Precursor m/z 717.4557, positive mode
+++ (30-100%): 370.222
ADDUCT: [2M+Na]+
FORMULA: C18H29N5O2
PRECURSOR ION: C36H58N10NaO4+
INSTRUMENT: Bruker timsTOF Pro 2
COLLISION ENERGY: 60 eV
CCS: 277.8
